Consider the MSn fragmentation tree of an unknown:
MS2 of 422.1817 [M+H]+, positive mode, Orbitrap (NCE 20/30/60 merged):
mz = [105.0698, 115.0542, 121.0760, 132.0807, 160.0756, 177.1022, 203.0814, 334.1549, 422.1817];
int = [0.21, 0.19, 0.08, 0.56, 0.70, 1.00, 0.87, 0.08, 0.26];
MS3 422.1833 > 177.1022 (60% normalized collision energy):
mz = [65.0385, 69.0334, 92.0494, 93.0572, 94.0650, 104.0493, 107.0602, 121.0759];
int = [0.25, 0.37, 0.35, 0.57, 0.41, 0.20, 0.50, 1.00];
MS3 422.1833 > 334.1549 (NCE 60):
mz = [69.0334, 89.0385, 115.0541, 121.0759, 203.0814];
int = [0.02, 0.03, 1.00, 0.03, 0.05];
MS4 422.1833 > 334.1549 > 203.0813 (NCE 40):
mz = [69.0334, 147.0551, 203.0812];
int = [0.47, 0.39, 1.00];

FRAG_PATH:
C22H24N5O4+ -(C12H11N3O3)-> C10H13N2O+
C22H24N5O4+ -(C2H4N2O2)-> C20H20N3O2+ -(C9H9N)-> C11H11N2O2+
Based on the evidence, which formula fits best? C22H23N5O4. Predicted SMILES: CC1(c2ccc(CNC(=O)Nc3ccc(N4CCCC4=O)cc3)cc2)NC(=O)NC1=O.
